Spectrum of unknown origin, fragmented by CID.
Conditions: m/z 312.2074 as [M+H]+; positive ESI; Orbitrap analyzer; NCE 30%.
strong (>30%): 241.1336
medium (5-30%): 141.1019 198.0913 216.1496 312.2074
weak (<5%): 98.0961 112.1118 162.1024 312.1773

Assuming [M+H]+, what neutral mass results? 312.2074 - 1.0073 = 311.2001 Da.
Mass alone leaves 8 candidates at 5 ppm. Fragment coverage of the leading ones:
C11H27ClFN7 +0.2 ppm, 79%
C19H25N3O +1.2 ppm, 100%
C9H23F2N9O +2.4 ppm, 99%
C16H26FN3O2 -2.5 ppm, 20%
C11H29N5O3S +3.3 ppm, 79%
Parsimony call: C19H25N3O (+1.2 ppm, RDBE 9) beats C9H23F2N9O, which covers the fragments equally but needs more heteroatom kinds.
Interpretation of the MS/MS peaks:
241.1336 C15H17N2O+, loss of pyrrolidine (C4H9N)
216.1496 C13H18N3+, loss of C6H8O
198.0913 C13H12NO+, loss of C6H14N2
141.1019 C7H13N2O+, loss of C12H13N
98.0961 C6H12N+, loss of C13H14N2O
Structural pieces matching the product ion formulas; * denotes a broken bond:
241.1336 *CCNC(=O)c1cc(-c2ccccc2)cn1CC
198.0913 *C(=O)c1cc(-c2ccccc2)cn1CC
141.1019 *C(=O)NCCN1CCCC1
98.0961 *CCN1CCCC1
Verdict: 1-ETHYL-4-PHENYL-N-[2-(PYRROLIDIN-1-YL)ETHYL]-1H-PYRROLE-2-CARBOXAMIDE, formula C19H25N3O, SMILES CCn1cc(-c2ccccc2)cc1C(=O)NCCN1CCCC1.
